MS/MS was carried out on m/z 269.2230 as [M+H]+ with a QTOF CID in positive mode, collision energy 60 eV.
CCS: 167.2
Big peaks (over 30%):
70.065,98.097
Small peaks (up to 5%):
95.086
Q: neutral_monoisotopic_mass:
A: 268.2151
Q: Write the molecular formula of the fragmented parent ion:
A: C15H29N2O2+
Q: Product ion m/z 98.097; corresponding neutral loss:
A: C9H17NO2
Q: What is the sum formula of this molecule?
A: C15H28N2O2
Q: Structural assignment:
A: COC1(C)CC(NC(=O)C2(N(C)C)CCC2)C1(C)C
